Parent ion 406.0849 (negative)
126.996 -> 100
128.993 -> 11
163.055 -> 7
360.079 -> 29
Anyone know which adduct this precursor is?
[M+HCOO]-
Molecular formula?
C14H20ClN3O4S
What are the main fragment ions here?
360.079 C14H19ClN3O4S-, 163.055 C5H11N2O2S-, 126.996 C6H4ClO-
Predicted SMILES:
C(CNC(=O)N1CCN(S(C)(=O)=O)CC1)Oc1cccc(Cl)c1
Which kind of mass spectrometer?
Bruker timsTOF Pro 2
Which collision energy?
20 eV
CCS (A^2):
193.1
